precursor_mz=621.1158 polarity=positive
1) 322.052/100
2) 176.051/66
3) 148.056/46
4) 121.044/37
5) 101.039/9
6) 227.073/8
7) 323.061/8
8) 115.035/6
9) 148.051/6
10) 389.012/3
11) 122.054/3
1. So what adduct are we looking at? [2M+Na]+
2. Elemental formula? C13H14FNO4S
3. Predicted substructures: sulfone; methoxy; benzene ring; aryl fluoride
4. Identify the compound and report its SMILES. Fc1ccc(-c2nc(CS(=O)(=O)CCOC)co2)cc1
5. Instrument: Bruker timsTOF Pro 2
6. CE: 60 eV
7. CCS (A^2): 223.1
